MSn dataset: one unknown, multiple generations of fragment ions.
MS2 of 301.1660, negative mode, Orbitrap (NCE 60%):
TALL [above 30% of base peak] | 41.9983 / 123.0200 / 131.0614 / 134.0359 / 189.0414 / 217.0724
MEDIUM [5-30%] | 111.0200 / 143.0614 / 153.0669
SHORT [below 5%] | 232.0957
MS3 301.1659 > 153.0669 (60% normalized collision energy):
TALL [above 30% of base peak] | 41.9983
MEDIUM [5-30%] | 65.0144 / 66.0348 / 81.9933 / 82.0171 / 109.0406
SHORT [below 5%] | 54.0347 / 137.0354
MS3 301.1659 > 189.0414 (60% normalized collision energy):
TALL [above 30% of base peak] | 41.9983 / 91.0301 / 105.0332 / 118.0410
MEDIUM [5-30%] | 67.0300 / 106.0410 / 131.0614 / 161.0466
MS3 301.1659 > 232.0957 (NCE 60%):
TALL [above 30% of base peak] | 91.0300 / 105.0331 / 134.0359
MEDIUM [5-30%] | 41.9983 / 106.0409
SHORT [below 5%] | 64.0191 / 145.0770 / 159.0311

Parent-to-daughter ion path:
C16H21N4O2- -(C9H12N2)-> C7H9N2O2-
C16H21N4O2- -(C8H16)-> C8H5N4O2-
C16H21N4O2- -(C5H9)-> C11H12N4O2-
What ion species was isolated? [M-H]-
Formula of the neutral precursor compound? C16H22N4O2
Q: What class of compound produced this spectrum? Amino acids, peptides, and analogues
Enter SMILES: C=CC(C)(C)c1[nH]cnc1C=C1NC(=O)C(C(C)C)NC1=O
Title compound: Aurantiamine
